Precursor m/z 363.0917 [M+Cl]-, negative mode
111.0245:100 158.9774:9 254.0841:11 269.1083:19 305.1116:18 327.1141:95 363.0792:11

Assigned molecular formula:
C18H17FN2O3
Which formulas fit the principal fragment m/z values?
327.1141 C18H16FN2O3-; 269.1083 C16H14FN2O-; 111.0245 C9H3-
Unsaturation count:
11
Contained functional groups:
amide; lactam; benzene ring; aryl fluoride
2D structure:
CN1C(=O)CCc2cc(NC(=O)COc3ccc(F)cc3)ccc21
Compound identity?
2-(4-fluorophenoxy)-N-(1-methyl-2-oxo-1,2,3,4-tetrahydroquinolin-6-yl)acetamide
Instrument:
Orbitrap ID-X
Which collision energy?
merged NCE 15/20/60
